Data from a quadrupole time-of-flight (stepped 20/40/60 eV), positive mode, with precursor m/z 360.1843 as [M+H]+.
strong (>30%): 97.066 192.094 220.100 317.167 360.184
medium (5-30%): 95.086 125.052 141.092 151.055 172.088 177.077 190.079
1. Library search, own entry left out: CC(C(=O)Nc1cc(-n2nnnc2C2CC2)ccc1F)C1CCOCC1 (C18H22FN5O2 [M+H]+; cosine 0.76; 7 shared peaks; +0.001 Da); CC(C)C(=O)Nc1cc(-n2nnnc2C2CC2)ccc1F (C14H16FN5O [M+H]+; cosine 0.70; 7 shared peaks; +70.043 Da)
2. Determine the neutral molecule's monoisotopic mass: 359.1758
3. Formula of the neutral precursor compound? C18H22FN5O2
4. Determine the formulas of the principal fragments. 220.100 C10H11FN5+, 151.055 C9H8FO+, 141.092 C8H13O2+, 97.066 C6H9O+, 95.086 C7H11+
5. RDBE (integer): 10
6. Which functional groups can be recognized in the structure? amide; benzene ring; aryl fluoride
7. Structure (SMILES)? C1CC1c1nnnn1-c1ccc(F)c(NC(=O)CCC2CCCOC2)c1
